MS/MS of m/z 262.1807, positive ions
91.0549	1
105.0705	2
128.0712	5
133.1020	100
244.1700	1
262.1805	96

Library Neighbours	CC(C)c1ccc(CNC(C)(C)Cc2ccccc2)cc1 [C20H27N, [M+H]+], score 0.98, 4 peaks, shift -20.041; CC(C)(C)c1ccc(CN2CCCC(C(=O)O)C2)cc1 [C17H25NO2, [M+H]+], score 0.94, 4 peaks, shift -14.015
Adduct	[M+H]+
Candidate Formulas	C9H23N7S (-0.5 ppm), C16H23NO2 (+2.1 ppm), C13H24FNO3 (-2.3 ppm), C9H20FN7O (+8.0 ppm); 5 CHNOPSFCl formulas within 10 ppm
Formula	C16H23NO2
Rdbe	6
Smiles	CCCc1cccc(CN2CCC(C(=O)O)CC2)c1
Name	1-[(3-propylphenyl)methyl]piperidine-4-carboxylic acid
Instrument	Bruker timsTOF Pro 2
Collision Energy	20 eV
Ccs	165.4
